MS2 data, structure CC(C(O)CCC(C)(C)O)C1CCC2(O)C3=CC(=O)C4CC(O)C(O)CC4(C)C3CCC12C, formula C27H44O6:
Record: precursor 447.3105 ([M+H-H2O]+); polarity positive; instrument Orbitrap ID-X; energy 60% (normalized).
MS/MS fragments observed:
strong (>30%): 81.070 [C6H9+] 109.101 [C8H13+] 67.054 [C5H7+] 301.181 [C19H25O3+]
medium (5-30%): 93.070 [C7H9+] 69.070 [C5H9+] 283.170 [C19H23O2+] 302.188 [C19H26O3+] 173.096 [C12H13O+] 145.101 [C11H13+] 143.085 [C11H11+] 105.070 [C8H9+] 225.128 [C16H17O+] 107.085 [C8H11+] 131.086 [C10H11+]
